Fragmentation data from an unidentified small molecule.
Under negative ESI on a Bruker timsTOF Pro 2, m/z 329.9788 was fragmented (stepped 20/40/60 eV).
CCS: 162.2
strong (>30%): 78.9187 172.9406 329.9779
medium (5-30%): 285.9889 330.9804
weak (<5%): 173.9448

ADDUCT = [M-H]-
PRECURSOR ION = C12H10BrFNO4-
FORMULA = C12H11BrFNO4
RDBE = 7
SMILES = O=C(O)C1CN(C(=O)c2cc(Br)ccc2F)CCO1
